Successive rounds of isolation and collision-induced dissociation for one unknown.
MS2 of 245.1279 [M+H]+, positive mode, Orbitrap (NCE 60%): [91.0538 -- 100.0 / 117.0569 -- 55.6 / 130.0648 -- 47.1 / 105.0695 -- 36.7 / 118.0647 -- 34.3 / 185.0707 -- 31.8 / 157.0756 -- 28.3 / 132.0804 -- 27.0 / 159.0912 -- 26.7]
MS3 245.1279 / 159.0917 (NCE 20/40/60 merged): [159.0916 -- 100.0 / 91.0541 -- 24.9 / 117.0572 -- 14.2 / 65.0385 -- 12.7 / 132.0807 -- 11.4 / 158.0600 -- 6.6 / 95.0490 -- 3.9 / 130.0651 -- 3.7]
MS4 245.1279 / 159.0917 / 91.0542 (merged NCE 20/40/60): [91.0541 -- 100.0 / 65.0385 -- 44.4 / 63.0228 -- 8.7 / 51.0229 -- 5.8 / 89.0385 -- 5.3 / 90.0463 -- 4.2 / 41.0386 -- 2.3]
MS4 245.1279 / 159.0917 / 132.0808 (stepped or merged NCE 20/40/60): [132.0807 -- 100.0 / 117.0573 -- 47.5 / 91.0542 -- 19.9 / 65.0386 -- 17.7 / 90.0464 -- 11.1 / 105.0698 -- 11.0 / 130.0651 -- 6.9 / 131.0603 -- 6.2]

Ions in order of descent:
C14H17N2O2+, minus C4H6O2 gives C10H11N2+, minus C3H4N2 gives C7H7+
C14H17N2O2+, minus C4H6O2 gives C10H11N2+, minus CHN gives C9H10N+
- Neutral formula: C14H16N2O2
- Which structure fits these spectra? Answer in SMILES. Cc1ccccc1-n1ncc(C(=O)O)c1C(C)C
